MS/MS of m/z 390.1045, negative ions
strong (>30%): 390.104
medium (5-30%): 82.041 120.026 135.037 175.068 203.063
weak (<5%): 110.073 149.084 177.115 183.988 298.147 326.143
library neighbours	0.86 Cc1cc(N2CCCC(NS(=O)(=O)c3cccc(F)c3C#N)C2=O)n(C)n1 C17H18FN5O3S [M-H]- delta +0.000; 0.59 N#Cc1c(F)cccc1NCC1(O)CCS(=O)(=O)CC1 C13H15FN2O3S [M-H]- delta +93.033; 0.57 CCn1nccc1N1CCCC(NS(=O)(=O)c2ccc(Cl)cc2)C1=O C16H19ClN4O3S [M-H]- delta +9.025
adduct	[M-H]-
formula	C17H18FN5O3S
precursor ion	C17H17FN5O3S-
fragments	183.988 C7H3FNO2S-; 120.026 C7H3FN-; 82.041 C3H4N3-
smiles	CCn1nccc1N1CCCC(NS(=O)(=O)c2cccc(F)c2C#N)C1=O
instrument	Bruker timsTOF Pro 2
collision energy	20/40/60 eV combined
ccs	183.1
